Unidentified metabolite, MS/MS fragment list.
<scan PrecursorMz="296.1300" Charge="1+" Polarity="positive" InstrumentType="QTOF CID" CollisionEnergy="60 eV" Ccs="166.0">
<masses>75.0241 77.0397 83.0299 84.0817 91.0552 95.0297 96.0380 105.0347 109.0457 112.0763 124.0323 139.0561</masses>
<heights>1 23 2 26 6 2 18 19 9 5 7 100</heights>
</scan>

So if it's [M+H]+, the molecule itself is 296.1300 - 1.0073 = 295.1227 Da.
Formula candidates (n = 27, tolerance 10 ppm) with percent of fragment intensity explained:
C15H18FNO4 +2.5 ppm, 100%
C13H15F2N5O -5.9 ppm, 100%
C8H15F2N7O3 +7.7 ppm, 100%
In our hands C15H18FNO4 and C13H15F2N5O covered the product ions equally; we went with C15H18FNO4 (+2.5 ppm, RDBE 7).
Identify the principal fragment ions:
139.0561 C8H8FO+, loss of C7H11NO3
124.0323 C7H5FO+, loss of C8H14NO3
109.0457 C7H6F+, loss of C8H13NO4; fluorobenzyl
96.0380 C6H5F+, loss of C9H14NO4
84.0817 C5H10N+, loss of C10H9FO4; tetrahydropyridinium (piperidine type)
Cleavage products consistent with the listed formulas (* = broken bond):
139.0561 *Cc1ccc(OC)c(F)c1
124.0323 *c1ccc(OC)c(F)c1
109.0457 *Cc1ccc(*)c(F)c1
96.0380 *c1ccc(*)c(F)c1
Compound: N1(C(=O)Cc2ccc(OC)c(F)c2)CCCC(C(=O)O)C1; Formula: C15H18FNO4
